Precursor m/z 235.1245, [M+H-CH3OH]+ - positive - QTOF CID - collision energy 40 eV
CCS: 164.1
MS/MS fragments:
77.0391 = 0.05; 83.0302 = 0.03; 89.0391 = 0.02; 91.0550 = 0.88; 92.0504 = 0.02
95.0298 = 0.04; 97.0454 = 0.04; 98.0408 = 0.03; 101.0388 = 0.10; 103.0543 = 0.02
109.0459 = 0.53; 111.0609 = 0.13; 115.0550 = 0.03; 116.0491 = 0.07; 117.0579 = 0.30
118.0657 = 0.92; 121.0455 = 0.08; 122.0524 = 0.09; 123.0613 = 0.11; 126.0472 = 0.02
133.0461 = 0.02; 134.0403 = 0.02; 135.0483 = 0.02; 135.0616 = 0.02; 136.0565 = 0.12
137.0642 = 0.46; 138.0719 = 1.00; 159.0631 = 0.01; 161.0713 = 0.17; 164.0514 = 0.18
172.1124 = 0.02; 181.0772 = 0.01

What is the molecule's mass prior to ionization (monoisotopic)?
266.1431
Major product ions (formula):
138.0719 C8H9FN+; 118.0657 C8H8N+; 109.0459 C7H6F+
Fragment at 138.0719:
C8H9FN+
The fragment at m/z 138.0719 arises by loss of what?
C5H7NO
Proposed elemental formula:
C14H19FN2O2
Rings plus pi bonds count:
6
Groups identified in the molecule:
methoxy, urea, benzene ring, aryl fluoride
Structure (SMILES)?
COCc1cc(CNC(=O)NCC2CC2)ccc1F
